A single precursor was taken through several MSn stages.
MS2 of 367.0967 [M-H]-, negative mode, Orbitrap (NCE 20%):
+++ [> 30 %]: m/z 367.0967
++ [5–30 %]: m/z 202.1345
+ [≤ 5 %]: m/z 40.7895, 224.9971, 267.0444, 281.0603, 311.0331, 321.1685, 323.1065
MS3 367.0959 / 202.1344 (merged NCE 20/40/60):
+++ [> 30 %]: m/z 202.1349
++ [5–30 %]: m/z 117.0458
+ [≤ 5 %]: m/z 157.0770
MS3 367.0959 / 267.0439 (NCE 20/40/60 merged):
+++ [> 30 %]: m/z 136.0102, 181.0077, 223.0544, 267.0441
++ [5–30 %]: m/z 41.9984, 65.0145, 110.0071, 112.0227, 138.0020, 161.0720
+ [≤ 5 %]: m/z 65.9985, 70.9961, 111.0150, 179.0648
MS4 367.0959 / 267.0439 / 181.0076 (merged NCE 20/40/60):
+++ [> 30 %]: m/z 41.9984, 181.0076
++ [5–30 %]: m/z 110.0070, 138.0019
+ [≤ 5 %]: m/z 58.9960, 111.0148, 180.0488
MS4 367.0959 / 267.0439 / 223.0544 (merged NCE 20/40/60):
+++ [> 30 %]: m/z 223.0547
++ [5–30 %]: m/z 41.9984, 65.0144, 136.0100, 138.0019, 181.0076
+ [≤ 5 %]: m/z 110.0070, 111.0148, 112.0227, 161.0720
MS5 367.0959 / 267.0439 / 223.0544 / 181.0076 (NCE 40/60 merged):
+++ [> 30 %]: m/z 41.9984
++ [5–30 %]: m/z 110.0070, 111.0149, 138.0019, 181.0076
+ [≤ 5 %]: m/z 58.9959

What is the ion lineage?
C16H19N2O6S-, minus C5H8O2 gives C11H11N2O4S-, minus C4H6O2 gives C7H5N2O2S-
C16H19N2O6S-, minus C5H8O2 gives C11H11N2O4S-, minus CO2 gives C10H11N2O2S-, minus C3H6 gives C7H5N2O2S-
Q: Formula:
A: C16H20N2O6S
Q: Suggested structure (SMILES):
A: Cc1c(C(=O)O)sc2[nH]c(=O)n(C(C)(C)C(=O)OC(C)(C)C)c(=O)c12
